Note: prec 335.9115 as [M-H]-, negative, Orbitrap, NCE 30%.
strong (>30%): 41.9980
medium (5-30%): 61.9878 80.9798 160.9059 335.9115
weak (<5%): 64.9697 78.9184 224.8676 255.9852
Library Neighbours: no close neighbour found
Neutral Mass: 336.9190
Formula: C8H8BrN3O3S2
Precursor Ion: C8H7BrN3O3S2-
Fragments: 160.9059 C4H2BrS-; 80.9798 C4HS-; 64.9697 HO2S-
Rdbe: 6
Groups: sulfonamide, thiophene, aryl bromide
Smiles: c1(C)noc(CNS(=O)(=O)c2ccc(Br)s2)n1
